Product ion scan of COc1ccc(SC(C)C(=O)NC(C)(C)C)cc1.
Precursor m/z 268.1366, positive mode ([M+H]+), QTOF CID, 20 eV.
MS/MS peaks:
#peak_mz	I(rel)	annotation
167.0535	1.00	C9H11OS+
169.0500	0.06
212.0742	0.08	C10H14NO2S+
